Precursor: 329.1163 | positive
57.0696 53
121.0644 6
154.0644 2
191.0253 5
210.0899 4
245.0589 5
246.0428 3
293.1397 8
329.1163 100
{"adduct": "[M+H]+", "neutral_mass": "328.1091", "formula": "C17H17ClN4O", "fragments": "293.1397 C17H17N4O+, 245.0589 C12H10ClN4+, 210.0899 C12H10N4+, 57.0696 C4H9+", "neutral_losses": "ClH (hydrogen chloride) to 293.1397", "smiles": "C(C)(C)(C)C(=O)Nc1cc2nn(-c3ccccc3)nc2cc1Cl", "instrument": "Orbitrap ID-X", "collision_energy": "stepped or merged NCE 20/45/60"}
